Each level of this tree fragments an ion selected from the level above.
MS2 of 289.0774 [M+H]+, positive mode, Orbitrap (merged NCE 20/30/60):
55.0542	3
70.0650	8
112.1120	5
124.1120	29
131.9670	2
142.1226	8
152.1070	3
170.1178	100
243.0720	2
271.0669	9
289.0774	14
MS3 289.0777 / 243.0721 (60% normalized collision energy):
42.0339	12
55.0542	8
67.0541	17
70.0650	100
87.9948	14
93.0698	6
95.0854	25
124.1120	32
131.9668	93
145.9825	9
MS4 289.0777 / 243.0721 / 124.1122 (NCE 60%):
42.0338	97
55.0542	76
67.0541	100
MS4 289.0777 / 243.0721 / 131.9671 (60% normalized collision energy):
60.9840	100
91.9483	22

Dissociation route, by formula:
C12H18ClN2O2S+, minus CH2O2 gives C11H16ClN2S+, minus C3H2ClNS gives C8H14N+
C12H18ClN2O2S+, minus CH2O2 gives C11H16ClN2S+, minus C7H13N gives C4H3ClNS+
- Based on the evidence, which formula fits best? C12H17ClN2O2S
- Give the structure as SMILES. c1(CN2CCC(CC)(C(=O)O)CC2)ncc(Cl)s1
